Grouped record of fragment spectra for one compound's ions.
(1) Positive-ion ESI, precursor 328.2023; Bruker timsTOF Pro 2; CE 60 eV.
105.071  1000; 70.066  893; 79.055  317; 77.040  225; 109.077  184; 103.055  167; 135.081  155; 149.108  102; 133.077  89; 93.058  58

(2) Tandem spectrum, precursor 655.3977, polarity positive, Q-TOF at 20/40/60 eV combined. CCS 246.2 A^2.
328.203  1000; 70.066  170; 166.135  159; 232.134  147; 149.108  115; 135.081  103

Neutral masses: 327.1950 from 328.2023 as [M+H]+; 327.1952 from 655.3977 as [2M+H]+.
- Which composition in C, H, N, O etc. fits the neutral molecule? C19H25N3O2
- Fragment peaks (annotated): from the [2M+H]+ precursor, 328.203 C19H26N3O2+; 232.134 C14H18NO2+; 166.135 C9H16N3+; 149.108 C9H13N2+; 70.066 C4H8N+
- Molecular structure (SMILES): COc1ccc(C)cc1CC(=O)N1CCCC1c1c(C)n[nH]c1C
